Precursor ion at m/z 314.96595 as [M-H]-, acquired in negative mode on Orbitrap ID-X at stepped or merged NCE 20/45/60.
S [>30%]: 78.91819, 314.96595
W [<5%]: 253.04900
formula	C15H9BrO3
smiles	c1(Br)ccc(C(=O)c2coc3ccc(O)cc23)cc1
